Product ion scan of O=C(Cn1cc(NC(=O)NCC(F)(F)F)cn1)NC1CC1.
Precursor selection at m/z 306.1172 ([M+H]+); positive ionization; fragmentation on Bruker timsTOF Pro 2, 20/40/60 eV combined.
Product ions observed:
above 30% of base peak: [221.0652 [C7H8F3N4O+] 306.1178 [C11H15F3N5O2+] 122.0355]
5-30%: [96.0558 [C4H6N3+] 207.0886 [C9H11N4O2+] 69.0449 [C3H5N2+] 106.0100 [C3H2F2NO+]]
CCS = 172.6
